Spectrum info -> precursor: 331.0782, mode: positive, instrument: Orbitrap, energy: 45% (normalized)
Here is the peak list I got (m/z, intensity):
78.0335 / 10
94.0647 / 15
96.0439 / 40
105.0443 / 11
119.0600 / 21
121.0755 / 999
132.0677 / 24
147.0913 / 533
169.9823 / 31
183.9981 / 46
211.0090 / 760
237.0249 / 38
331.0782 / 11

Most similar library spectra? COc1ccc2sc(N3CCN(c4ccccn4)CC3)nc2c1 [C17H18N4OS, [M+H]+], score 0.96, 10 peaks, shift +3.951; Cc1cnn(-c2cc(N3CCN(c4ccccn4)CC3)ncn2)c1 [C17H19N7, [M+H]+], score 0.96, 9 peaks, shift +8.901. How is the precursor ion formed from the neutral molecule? [M+H]+. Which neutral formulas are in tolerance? C11H12F2N6O2S (-0.4 ppm), C16H15ClN4S (+1.0 ppm), C13H15F5O2S (-1.1 ppm), C15H17Cl2FN2O (+2.2 ppm), C8H10F4N6O4 (+2.9 ppm); 41 CHNOPSFCl formulas within 5 ppm. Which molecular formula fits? C16H15ClN4S. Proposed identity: 4-chloro-2-[4-(pyridin-2-yl)piperazin-1-yl]-1,3-benzothiazole. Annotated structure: Clc1cccc2sc(N3CCN(c4ccccn4)CC3)nc12.
